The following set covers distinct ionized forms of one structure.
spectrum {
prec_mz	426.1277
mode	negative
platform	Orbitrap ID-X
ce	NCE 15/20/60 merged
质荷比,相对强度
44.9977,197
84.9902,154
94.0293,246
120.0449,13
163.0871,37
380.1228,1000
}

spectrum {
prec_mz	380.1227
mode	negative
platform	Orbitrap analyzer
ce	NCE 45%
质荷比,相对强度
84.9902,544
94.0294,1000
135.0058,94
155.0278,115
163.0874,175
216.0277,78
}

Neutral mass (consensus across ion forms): 381.1295 from 426.1277 as [M+HCOO]-, 381.1300 from 380.1227 as [M-H]-
Question: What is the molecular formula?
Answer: C18H18F3N3O3
Question: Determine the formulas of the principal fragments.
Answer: from the [M-H]- precursor, 216.0277 C9H5F3NO2-, 163.0874 C9H11N2O-, 84.9902 CF3O-
Question: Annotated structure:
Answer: FC(F)(F)Oc1ccc(CNC(=O)c2cncc(N3CCOCC3)c2)cc1
